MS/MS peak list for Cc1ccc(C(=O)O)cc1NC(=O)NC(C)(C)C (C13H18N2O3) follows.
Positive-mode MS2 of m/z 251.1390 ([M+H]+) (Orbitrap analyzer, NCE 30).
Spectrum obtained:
177.0659 999 C9H9N2O2+
160.0393 246 C9H6NO2+
195.0765 111 C9H11N2O3+
57.0698 33 C4H9+
178.0500 25 C9H8NO3+
108.0807 20 C7H10N+
